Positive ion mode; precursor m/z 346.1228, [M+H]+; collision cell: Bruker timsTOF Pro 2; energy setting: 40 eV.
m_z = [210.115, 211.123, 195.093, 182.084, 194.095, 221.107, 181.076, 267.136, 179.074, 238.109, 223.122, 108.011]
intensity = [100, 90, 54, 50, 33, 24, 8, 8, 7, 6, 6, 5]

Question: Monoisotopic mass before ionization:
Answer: 345.1147
Question: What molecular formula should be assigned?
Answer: C17H19N3O3S
Question: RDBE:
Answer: 10
Question: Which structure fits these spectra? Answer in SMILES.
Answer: c1(NC(=O)CNS(C)(=O)=O)ccc2c(c1)c1ccccc1n2CC
